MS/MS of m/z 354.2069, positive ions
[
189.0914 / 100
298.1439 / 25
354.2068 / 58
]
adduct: [M+H]+
formula: C22H27NO3
rdbe: 10
groups: amide, phenol, benzene ring
smiles: CC(C)(C)c1ccc(O)c(NC(=O)c2cccc(C3CCCOC3)c2)c1
instrument: Bruker timsTOF Pro 2
collision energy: 20 eV
ccs: 195.8
